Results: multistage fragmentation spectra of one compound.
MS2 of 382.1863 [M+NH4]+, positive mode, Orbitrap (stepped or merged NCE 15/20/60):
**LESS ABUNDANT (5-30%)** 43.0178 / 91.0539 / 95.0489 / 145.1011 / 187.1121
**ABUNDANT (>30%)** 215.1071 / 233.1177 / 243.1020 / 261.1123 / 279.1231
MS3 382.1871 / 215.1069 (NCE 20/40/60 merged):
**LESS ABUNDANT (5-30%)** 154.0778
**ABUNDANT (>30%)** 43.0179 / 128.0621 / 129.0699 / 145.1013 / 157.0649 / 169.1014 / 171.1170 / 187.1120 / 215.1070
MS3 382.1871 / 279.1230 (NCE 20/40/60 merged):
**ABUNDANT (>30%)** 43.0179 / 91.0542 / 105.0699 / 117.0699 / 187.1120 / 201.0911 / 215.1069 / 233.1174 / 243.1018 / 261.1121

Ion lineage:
C19H28NO7+, minus C5H13NO5 gives C14H15O2+
C19H28NO7+, minus C4H9NO2 gives C15H19O5+
1. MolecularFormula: C19H24O7
2. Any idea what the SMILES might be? OC1CC(=O)C(C)(O)CC(OC(=O)C(=C)C)C2C(=C)C(=O)OC2C=C1C
